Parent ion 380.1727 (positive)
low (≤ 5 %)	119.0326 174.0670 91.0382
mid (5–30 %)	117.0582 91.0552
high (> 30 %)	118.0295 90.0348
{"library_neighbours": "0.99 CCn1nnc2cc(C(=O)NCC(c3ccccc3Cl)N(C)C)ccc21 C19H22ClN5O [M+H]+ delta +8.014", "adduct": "[M+H]+", "formula": "C20H21N5O3", "fragments": "118.0295 C7H4NO+; 117.0582 C8H7N+; 91.0552 C7H7+; 90.0348 C6H4N+", "groups": "amide; benzene ring", "smiles": "C(=O)(c1ccc2c(c1)nnn2CC)N1CC(C(=O)N(C)C)Oc2ccccc21", "instrument": "Bruker timsTOF Pro 2", "collision_energy": "60 eV", "ccs": "189.5"}
